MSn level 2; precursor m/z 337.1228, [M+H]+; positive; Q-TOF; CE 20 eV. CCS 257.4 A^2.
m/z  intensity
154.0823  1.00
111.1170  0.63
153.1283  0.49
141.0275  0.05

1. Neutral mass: 336.1153
2. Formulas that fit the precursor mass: C16H18ClFN4O (+0.6 ppm), C21H17FO3 (-1.9 ppm), C16H20N2O4S (+3.4 ppm), C9H15ClF2N10 (+5.2 ppm); 78 CHNOPSFCl formulas within 10 ppm
3. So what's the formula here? C16H18ClFN4O
4. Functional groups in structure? amide, benzene ring, piperidine, aryl chloride
5. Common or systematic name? 4-(3-chlorophenyl)-1-(1-ethyl-1H-1,2,3-triazole-4-carbonyl)-4-fluoropiperidine
6. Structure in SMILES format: CCn1cc(C(=O)N2CCC(F)(c3cccc(Cl)c3)CC2)nn1
